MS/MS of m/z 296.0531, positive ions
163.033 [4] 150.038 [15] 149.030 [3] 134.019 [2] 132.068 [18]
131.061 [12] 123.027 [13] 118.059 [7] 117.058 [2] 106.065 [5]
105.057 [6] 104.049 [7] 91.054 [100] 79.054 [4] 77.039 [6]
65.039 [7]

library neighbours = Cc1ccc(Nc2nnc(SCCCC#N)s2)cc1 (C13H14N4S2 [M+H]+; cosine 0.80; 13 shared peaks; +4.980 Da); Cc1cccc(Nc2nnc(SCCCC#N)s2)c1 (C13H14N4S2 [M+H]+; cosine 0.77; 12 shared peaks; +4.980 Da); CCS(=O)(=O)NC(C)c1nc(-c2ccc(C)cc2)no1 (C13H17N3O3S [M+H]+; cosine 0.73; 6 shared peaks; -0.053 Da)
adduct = [M+H]+
neutral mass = 295.0449
candidate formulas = C7H14ClF3N3O2P (-2.0 ppm), C12H13N3O2S2 (+3.1 ppm), C17H7F2NO2 (+4.5 ppm), C7H14ClN7S2 (+6.0 ppm); 57 CHNOPSFCl formulas within 10 ppm
formula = C12H13N3O2S2
diagnostic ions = 77.039 = phenyl
smiles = n1nc(SCC(=O)OC)sc1Nc1cccc(C)c1
name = methyl 2-({5-[(3-methylphenyl)amino]-1,3,4-thiadiazol-2-yl}sulfanyl)acetate
instrument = Bruker timsTOF Pro 2
collision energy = 60 eV
ccs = 165.4
